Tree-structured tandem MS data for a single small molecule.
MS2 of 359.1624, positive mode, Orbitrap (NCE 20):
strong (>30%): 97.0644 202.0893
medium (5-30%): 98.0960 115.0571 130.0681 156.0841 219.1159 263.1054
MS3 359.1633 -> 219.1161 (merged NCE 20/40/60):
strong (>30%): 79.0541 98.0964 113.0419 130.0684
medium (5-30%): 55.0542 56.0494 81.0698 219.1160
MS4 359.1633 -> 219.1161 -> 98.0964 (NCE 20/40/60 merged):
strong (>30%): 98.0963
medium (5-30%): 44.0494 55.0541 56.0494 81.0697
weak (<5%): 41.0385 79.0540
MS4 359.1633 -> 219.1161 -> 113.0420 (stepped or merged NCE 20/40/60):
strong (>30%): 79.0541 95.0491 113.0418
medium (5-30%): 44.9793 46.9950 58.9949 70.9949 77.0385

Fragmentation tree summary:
C16H27N2O5S+ -(C7H8O3)-> C9H19N2O2S+ -(C3H7NO2S)-> C6H12N+
C16H27N2O5S+ -(C7H8O3)-> C9H19N2O2S+ -(C3H10N2O2)-> C6H9S+
- In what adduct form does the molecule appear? [M+H]+
- Composition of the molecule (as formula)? C16H26N2O5S
- Which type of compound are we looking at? Organic acids and derivatives > Carboxylic acids and derivatives > Amino acids, peptides, and analogues
- Which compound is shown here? Cilastatin
- Translate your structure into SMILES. CC1(C)CC1C(=O)NC(=CCCCCSCC(N)C(=O)O)C(=O)O
